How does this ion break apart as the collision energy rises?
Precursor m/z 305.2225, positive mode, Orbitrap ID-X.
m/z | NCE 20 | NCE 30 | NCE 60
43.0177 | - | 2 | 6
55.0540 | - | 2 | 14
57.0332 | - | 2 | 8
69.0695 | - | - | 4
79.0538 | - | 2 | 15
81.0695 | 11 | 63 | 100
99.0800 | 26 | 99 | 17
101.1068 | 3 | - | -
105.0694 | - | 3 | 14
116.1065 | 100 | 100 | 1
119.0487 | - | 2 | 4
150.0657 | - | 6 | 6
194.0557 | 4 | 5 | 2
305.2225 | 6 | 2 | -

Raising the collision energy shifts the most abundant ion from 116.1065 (C6H14NO+) to 81.0695 (C6H9+).
{"adduct": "[M+H]+", "fragments": "116.1065 C6H14NO+; 99.0800 C6H11O+; 81.0695 C6H9+; 79.0538 C6H7+; 55.0540 C4H7+", "formula": "C18H28N2O2", "smiles": "C1COCCC(NC(=O)NCC(C)(C)c2ccccc2C)C1", "name": "3-[2-methyl-2-(2-methylphenyl)propyl]-1-(oxepan-4-yl)urea"}
